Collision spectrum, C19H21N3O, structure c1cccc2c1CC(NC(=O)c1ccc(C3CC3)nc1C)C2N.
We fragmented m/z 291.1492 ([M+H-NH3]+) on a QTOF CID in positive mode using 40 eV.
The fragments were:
mz,intensity
117.058,100
133.077,11
160.076,41
Ion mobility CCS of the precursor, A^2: 143.7
